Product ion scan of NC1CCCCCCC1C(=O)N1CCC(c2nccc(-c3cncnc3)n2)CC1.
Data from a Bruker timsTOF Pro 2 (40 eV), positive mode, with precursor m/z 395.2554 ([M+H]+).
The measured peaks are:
109.1017 (5), 154.1230 (7), 225.1137 (21), 240.1245 (9), 242.1405 (100), 268.1195 (6)
